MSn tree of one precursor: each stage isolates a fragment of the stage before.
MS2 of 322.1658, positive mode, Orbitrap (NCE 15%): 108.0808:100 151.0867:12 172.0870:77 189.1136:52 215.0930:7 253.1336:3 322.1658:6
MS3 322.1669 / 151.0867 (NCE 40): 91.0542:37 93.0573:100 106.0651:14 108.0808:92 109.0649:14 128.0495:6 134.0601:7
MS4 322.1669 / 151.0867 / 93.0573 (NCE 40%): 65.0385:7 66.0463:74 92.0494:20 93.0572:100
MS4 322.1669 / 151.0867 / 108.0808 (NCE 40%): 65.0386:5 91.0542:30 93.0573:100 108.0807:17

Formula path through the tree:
C18H20N5O+, minus C10H9N3 gives C8H11N2O+, minus C2H4NO gives C6H7N+
C18H20N5O+, minus C10H9N3 gives C8H11N2O+, minus CHNO gives C7H10N+
Question: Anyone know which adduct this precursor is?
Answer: [M+H]+
Question: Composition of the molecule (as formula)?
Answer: C18H19N5O
Question: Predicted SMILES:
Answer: Cc1cccc(NC(=O)NC(Cn2nccn2)c2ccccc2)c1
